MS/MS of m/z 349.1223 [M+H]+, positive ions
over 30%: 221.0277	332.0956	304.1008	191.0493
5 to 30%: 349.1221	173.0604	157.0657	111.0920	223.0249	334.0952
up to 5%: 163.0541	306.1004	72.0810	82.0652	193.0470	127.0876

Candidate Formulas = C17H20N2O4S (+1.9 ppm), C14H18F6O3 (-2.8 ppm), C13H24F3O3PS (+4.1 ppm), C12H18F2N6O2S (-8.6 ppm), C13H24Cl2F2N2O2 (-9.4 ppm); 91 CHNOPSFCl formulas within 10 ppm
Formula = C17H20N2O4S
Precursor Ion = C17H21N2O4S+
Groups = amide, methoxy, sulfonamide, benzene ring, piperidine
Smiles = c1cc(OC)c2ccccc2c1S(=O)(=O)N1CCC(C(N)=O)CC1
Instrument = Bruker timsTOF Pro 2
Collision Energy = 20 eV
Ccs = 174.8
